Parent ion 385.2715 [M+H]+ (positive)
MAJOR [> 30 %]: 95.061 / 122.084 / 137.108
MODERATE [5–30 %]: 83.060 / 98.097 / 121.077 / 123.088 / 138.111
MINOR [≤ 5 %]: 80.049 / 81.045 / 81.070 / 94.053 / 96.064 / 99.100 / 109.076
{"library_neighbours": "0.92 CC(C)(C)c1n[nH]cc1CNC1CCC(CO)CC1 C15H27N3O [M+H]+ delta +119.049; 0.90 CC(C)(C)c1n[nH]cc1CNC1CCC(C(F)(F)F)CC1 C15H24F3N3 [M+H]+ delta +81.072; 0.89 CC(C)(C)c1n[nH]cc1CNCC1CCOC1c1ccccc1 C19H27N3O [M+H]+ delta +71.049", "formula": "C21H32N6O", "precursor_ion": "C21H33N6O+", "rdbe": "9", "groups": "amide; tertiary amine; pyrazole; pyrimidine", "smiles": "CC(=O)N(Cc1cncnc1)C1CCCN(Cc2c[nH]nc2C(C)(C)C)CC1", "instrument": "Bruker timsTOF Pro 2", "collision_energy": "60 eV", "ccs": "199.3"}
